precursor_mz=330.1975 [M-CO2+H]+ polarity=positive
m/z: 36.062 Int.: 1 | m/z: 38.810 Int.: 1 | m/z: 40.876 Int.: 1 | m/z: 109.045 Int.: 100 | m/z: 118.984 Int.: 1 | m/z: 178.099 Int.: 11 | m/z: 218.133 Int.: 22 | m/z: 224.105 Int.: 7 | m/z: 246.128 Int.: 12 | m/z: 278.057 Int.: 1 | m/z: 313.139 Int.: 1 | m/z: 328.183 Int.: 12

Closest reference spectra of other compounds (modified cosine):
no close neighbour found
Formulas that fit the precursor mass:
C20H24FN3O3 (-0.3 ppm), C16H28F4NO2P (+1.8 ppm), C17H34Cl2FNS (+7.4 ppm), C13H27N9S2 (-8.1 ppm); 67 CHNOPSFCl formulas within 10 ppm
Formula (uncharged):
C20H24FN3O3
Peak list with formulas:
218.133 C14H17FN+; 178.099 C9H12N3O+; 109.045 C7H6F+
Which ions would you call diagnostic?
109.045 = fluorobenzyl
Write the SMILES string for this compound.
CC(C)c1noc(C23CCCC2CN(C(C(=O)O)c2ccccc2F)C3)n1
Instrument:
Bruker timsTOF Pro 2
Energy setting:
40 eV
Collision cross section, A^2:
176.3
